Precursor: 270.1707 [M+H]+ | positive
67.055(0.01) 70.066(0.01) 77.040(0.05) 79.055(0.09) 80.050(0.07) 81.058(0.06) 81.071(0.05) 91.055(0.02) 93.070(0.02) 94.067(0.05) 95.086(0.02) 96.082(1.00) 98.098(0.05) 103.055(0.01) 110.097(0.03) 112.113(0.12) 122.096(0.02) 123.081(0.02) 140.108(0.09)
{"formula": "C14H23NO4", "smiles": "O=C(O)CC1CCCN(C(=O)COCC2CC2)CC1", "instrument": "Bruker timsTOF Pro 2", "collision_energy": "60 eV", "ccs": "164.1"}
